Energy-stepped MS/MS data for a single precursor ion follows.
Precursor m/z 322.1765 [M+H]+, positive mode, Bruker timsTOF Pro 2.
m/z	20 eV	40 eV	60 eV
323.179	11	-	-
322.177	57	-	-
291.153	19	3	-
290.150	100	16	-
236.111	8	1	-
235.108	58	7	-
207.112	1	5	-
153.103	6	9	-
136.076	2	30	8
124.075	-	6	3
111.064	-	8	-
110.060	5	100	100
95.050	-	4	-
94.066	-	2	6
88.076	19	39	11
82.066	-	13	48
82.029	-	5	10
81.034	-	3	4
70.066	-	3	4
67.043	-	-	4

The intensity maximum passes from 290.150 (C15H20N3O3+) at low energy to 110.060 (C6H8NO+) at high energy.
1. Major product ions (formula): 290.150 C15H20N3O3+; 235.108 C12H15N2O3+; 136.076 C8H10NO+; 110.060 C6H8NO+; 88.076 C4H10NO+; 82.066 C5H8N+; 82.029 C4H4NO+
2. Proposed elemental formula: C16H23N3O4
3. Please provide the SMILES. COCCN1CC(C(=O)N2CCCC2c2cc(C)no2)CC1=O
